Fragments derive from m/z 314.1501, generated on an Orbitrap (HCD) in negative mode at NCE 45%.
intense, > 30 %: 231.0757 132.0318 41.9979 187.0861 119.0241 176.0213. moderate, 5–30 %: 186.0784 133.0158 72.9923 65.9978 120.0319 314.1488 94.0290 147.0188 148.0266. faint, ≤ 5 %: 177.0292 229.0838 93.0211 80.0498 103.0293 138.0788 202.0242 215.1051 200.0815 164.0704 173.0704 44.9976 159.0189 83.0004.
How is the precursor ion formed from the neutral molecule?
[M-H]-
Which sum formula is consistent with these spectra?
C17H21N3O3
Q: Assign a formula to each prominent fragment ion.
231.0757 C12H11N2O3-, 133.0158 C7H3NO2-, 132.0318 C7H4N2O-, 120.0319 C6H4N2O-, 119.0241 C6H3N2O-, 94.0290 C5H4NO-, 65.9978 C3NO-, 41.9979 CNO-
Structure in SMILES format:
CC(C)(C)c1cc(NC(=O)c2ccnc(OCC3CC3)c2)on1
Library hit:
N-(3-tert-butyl-1,2-oxazol-5-yl)-2-(cyclopropylmethoxy)pyridine-4-carboxamide
